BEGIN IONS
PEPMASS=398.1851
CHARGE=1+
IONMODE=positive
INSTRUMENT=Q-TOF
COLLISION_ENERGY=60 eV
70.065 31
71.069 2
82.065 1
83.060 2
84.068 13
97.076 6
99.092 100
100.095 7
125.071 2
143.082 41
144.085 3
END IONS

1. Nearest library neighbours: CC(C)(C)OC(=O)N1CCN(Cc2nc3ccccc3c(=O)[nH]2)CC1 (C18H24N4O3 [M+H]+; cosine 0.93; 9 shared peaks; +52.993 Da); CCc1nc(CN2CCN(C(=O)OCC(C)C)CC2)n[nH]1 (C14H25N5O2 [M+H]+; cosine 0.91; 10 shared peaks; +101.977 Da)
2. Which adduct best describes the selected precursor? [M+H]+
3. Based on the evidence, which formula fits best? C19H28ClN3O4
4. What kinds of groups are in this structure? amide; tertiary amine; carbamate; benzene ring; piperazine; aryl chloride
5. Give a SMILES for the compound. CC(C)(C)OC(=O)N1CCN(CC(=O)NCCOc2ccc(Cl)cc2)CC1
